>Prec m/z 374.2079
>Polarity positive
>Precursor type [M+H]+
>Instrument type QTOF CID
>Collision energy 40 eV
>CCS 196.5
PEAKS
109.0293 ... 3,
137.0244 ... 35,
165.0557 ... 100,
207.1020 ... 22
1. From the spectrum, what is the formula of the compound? C20H27N3O4
2. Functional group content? amide; benzene ring; morpholine; pyrazole
3. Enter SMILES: CCCOc1ccc(C(=O)N2CCOC(Cn3cccn3)C2)cc1OCC
